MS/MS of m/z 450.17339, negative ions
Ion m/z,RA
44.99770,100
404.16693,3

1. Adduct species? [M+HCOO]-
2. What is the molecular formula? C22H25F2NO4
3. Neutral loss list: CH2O2 (formic acid from the adduct) to 404.16693
4. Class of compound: 1-benzopyrans
5. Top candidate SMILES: OC(CNCC(O)C1CCc2cc(F)ccc2O1)C1CCc2cc(F)ccc2O1
6. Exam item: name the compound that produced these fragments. Levonebivolol
7. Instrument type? Orbitrap ID-X
8. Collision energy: NCE 20
